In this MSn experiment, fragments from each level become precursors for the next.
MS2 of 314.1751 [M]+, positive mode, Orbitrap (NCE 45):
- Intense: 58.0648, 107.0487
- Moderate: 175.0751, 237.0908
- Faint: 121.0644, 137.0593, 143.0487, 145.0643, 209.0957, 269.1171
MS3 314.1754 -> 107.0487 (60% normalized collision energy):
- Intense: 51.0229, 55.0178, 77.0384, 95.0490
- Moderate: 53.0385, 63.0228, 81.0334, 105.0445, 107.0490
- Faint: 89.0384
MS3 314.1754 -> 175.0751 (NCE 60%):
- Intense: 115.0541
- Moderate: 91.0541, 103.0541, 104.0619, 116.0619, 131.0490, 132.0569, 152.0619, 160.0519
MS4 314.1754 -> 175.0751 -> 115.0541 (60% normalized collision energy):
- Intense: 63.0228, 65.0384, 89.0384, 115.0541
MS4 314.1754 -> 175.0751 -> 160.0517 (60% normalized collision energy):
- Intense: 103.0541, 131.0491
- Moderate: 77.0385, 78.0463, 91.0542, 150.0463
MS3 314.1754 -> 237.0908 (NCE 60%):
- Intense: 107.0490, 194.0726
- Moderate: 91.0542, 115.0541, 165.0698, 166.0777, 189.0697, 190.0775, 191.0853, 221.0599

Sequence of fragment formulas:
C19H24NO3+ -(C12H17NO2)-> C7H7O+
C19H24NO3+ -(C8H13NO)-> C11H11O2+ -(C2H4O2)-> C9H7+
C19H24NO3+ -(C8H13NO)-> C11H11O2+ -(CH3)-> C10H8O2+
C19H24NO3+ -(C3H11NO)-> C16H13O2+
- Empirical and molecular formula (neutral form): C19H24NO3+
- Annotation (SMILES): O(C)c1cc2c(cc1O)CC[N+](C)(C)C2Cc1ccc(O)cc1
- Give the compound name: Lotusine
